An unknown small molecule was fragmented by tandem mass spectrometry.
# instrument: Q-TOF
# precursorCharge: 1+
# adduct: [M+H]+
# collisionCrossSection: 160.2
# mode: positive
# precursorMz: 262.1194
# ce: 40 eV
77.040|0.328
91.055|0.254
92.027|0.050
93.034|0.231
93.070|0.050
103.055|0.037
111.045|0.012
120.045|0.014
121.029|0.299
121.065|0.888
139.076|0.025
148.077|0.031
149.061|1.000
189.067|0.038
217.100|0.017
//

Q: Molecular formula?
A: C13H15N3O3
Q: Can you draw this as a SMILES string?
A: CCOc1cccc(C(=O)Nc2nonc2CC)c1
